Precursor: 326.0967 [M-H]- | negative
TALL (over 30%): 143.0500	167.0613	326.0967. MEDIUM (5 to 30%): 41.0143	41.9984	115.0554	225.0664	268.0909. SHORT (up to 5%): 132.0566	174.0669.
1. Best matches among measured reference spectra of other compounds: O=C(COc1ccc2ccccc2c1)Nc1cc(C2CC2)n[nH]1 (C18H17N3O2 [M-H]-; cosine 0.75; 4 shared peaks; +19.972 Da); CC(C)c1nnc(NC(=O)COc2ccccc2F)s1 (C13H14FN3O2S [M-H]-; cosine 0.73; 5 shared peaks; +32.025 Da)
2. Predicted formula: C17H17N3O2S
3. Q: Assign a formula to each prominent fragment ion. 268.0909 C15H14N3S-; 143.0500 C10H7O-; 115.0554 C9H7-
4. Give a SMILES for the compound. c1ccc2cc(OCC(=O)Nc3nnc(C(C)C)s3)ccc2c1
5. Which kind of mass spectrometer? Orbitrap ID-X, MSn scans merged into one pseudo-MS2
6. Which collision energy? stepped or merged NCE 20/30/40/60
